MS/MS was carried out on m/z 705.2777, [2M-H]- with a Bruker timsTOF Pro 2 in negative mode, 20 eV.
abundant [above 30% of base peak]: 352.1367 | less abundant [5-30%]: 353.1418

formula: C18H21F2NO4
smiles: O=C(O)CCN(Cc1cccc(F)c1F)C(=O)C1CC12CCOCC2
name: 3-{N-[(2,3-difluorophenyl)methyl]-1-{6-oxaspiro[2.5]octan-1-yl}formamido}propanoic acid
